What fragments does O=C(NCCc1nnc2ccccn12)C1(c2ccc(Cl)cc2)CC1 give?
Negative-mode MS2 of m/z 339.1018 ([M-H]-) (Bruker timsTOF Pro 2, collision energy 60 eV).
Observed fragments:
Tall (> 30 %):
91.030
Medium (5–30 %):
91.034, 132.054, 132.061
Short (≤ 5 %):
119.052
